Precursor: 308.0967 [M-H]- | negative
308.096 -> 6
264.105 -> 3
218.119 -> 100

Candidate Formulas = C15H19NO4S (+1.6 ppm), C8H14ClF2N9 (+3.6 ppm), C15H20ClN3S (-8.6 ppm), C9H19ClF3N3O3 (-8.8 ppm); 42 CHNOPSFCl formulas within 10 ppm
Formula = C15H19NO4S
Fragments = 264.105 C14H18NO2S-, 218.119 C13H16NO2-
Rdbe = 7
Groups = carboxylic acid, amide, methoxy, thioether, benzene ring
Smiles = COc1ccc(CCC(=O)NC2(C(=O)O)CCSC2)cc1
Name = 3-[3-(4-methoxyphenyl)propanamido]thiolane-3-carboxylic acid
Instrument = Bruker timsTOF Pro 2
Collision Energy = 20 eV
Ccs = 176.5
